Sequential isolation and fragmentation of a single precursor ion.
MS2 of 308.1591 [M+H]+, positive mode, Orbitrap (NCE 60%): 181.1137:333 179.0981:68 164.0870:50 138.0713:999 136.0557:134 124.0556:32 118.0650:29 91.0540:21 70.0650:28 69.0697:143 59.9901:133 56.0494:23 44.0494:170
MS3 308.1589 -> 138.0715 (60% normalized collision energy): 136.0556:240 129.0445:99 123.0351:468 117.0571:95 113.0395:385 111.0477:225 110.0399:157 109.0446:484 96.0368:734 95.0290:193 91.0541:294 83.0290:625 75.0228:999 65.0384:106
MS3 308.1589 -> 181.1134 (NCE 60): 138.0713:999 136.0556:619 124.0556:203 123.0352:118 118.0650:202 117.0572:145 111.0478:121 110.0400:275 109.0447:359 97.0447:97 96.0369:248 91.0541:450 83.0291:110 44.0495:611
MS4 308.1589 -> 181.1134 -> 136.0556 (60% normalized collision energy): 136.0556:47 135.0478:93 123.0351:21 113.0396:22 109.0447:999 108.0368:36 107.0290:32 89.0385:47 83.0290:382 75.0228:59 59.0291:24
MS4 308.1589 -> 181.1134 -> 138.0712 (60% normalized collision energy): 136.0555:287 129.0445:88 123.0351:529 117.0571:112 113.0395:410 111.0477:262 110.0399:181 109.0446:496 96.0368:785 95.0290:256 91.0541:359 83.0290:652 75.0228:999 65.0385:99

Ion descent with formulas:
C16H23FN3S+ -(C8H14N2S)-> C8H9FN+
C16H23FN3S+ -(C6H9NS)-> C10H14FN2+ -(C2H7N)-> C8H7FN+
C16H23FN3S+ -(C6H9NS)-> C10H14FN2+ -(C2H5N)-> C8H9FN+
formula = C16H22FN3S
smiles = Fc1ccc(N2CCN(C(=S)NC3CCCC3)CC2)cc1
